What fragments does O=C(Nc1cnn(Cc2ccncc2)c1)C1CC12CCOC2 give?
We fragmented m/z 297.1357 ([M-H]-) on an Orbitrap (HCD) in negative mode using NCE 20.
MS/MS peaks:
123.0443 (4) <C7H7O2->
158.0712 (10) <C9H8N3->
175.0738 (10) <C9H9N3O->
205.0843 (14) <C10H11N3O2->
267.1234 (30) <C15H15N4O->
297.1343 (100) <C16H17N4O2->
